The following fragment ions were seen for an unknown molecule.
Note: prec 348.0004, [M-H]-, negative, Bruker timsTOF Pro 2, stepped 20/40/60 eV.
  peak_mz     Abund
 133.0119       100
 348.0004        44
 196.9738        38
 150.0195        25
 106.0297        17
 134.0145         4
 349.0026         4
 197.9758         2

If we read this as [M-H]-, the neutral should be 348.0004 + 1.0073 = 349.0077 Da.
Formula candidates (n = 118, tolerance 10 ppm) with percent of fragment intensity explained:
C12H7ClF3N3O4 -0.1 ppm, 98%
C11H7F3N3O5P +0.4 ppm, 98%
C15H11NO5S2 -0.5 ppm, 98%
C13H5F2N5O3S -1.3 ppm, 98%
Tie-break: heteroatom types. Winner C15H11NO5S2 (-0.5 ppm, RDBE 11); runner-up C12H7ClF3N3O4 needs more element kinds.
Subformula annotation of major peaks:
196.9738 C8H5O2S2-, loss of C7H5NO3
150.0195 C7H4NO3-, loss of C8H6O2S2
133.0119 C8H5S-, loss of C7H5NO5S
106.0297 C6H4NO-, loss of C9H6O4S2
The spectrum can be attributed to 4-(1-benzothiophene-3-sulfonamido)-3-hydroxybenzoic acid, C15H11NO5S2, O=C(O)c1ccc(NS(=O)(=O)c2csc3ccccc23)c(O)c1.
